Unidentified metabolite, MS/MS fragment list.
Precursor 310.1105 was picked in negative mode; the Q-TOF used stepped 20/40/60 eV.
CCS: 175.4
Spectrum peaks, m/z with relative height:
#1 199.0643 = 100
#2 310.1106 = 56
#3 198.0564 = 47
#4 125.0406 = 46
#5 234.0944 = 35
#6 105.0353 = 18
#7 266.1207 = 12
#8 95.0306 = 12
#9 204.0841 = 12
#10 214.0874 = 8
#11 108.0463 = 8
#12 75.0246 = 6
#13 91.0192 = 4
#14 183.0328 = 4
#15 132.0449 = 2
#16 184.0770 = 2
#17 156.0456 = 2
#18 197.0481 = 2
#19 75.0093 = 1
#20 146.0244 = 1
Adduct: [M-H]-
Formula: C15H18FNO5
Smiles: COCC1(C(=O)O)CCN(C(=O)c2cccc(OC)c2F)C1
Name: 1-(2-fluoro-3-methoxybenzoyl)-3-(methoxymethyl)pyrrolidine-3-carboxylic acid
